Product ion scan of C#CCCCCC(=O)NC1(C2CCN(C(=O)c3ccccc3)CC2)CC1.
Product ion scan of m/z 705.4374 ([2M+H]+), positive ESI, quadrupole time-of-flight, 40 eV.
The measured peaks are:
m/z  intensidade
353.2233  999
245.1653  569
231.1854  50
228.1375  48
105.0340  52
CCS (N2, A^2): 271.7
